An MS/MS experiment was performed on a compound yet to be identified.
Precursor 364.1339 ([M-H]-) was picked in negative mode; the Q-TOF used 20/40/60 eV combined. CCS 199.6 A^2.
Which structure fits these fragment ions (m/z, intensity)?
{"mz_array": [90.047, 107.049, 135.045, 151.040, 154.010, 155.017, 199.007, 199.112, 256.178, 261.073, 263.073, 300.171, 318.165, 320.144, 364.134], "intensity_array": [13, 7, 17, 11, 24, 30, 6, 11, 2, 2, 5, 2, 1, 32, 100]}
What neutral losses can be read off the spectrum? CO2 (carbon dioxide) to 320.144. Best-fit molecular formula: C17H23N3O4S. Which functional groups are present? carboxylic acid, aniline nitrogen, sulfonamide, benzene ring, pyrazole. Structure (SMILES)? CCc1c(NS(=O)(=O)c2ccc(C(=O)O)c(C)c2)cnn1CC(C)C.
